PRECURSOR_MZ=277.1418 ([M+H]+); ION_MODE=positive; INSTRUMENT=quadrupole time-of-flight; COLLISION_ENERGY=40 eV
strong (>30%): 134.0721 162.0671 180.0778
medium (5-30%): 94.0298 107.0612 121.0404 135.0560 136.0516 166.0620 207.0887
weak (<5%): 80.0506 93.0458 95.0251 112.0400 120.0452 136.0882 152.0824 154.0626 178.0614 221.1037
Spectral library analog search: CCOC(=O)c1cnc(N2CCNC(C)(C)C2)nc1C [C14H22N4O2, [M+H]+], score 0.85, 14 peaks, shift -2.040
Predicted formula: C12H16N6O2
Structure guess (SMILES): CCOC(=O)c1cnc(NCCn2ccnn2)nc1C
